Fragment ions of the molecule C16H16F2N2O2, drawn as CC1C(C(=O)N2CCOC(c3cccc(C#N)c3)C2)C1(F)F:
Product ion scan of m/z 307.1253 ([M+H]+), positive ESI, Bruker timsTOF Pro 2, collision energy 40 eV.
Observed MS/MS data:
69.0326 -- 16 [C4H5O+]
71.0287 -- 100 [C4H4F+]
79.0175 -- 11 [C5H3O+]
91.0355 -- 30 [C4H5F2+]
99.0238 -- 77 [C5H4FO+]
116.0494 -- 25 [C8H6N+]
119.0302 -- 82 [C5H5F2O+]
127.0549 -- 11 [C7H8FO+]
128.0497 -- 11 [C9H6N+]
130.0644 -- 18 [C9H8N+]
143.0610 -- 14
145.0761 -- 21 [C9H9N2+]
154.0653 -- 17 [C11H8N+]
155.0599 -- 10 [C10H7N2+]
171.0919 -- 38 [C11H11N2+]
189.1027 -- 42 [C11H13N2O+]
Ion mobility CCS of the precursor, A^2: 171.1
